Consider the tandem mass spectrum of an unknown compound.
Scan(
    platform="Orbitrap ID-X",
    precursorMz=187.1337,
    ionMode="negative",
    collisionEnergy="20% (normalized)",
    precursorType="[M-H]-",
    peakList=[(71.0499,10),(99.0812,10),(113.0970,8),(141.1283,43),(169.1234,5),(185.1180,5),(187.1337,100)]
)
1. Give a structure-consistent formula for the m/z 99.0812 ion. C6H11O-
2. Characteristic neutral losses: CH2O2 (formic acid (or H2O + CO)) to 141.1283
3. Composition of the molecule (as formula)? C10H20O3
4. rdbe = 1
5. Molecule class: Fatty acids and conjugates
6. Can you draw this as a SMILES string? CCCCCC(O)CCCC(=O)O
7. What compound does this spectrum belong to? 5-hydroxydecanoic acid
